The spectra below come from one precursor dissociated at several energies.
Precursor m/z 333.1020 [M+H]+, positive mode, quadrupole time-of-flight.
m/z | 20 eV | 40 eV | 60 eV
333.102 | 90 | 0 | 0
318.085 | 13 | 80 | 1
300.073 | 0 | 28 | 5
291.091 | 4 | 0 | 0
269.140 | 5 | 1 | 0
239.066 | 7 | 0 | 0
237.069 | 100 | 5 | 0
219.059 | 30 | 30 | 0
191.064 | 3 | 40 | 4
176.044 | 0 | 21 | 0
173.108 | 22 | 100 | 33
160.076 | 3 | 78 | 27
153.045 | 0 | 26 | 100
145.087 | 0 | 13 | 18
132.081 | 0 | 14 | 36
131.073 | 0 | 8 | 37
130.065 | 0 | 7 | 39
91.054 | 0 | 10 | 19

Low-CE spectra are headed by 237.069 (C11H13N2O2S+); high-CE spectra are headed by 153.045 (C10H5N2+).
FORMULA: C15H16N4O3S
SMILES: Cc1nc(CS(=O)(=O)c2nccn2-c2ccc(C)c(C)c2)no1
